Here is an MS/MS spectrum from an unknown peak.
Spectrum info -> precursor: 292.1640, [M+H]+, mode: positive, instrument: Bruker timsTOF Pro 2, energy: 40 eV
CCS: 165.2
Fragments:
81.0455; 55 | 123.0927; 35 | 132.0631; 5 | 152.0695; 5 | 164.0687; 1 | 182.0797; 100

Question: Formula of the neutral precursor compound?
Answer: C13H20F3N3O
Question: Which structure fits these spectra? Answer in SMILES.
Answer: CC(C)n1ccnc1CN1CCC(O)(C(F)(F)F)CC1
